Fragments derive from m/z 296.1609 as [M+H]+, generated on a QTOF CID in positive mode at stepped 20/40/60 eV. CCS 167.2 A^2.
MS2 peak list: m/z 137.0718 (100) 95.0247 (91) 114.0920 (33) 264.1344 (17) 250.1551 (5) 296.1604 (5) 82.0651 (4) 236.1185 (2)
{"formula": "C14H21N3O4", "smiles": "CCCn1cc(C(=O)N2CCCC2(COC)C(=O)O)cn1"}
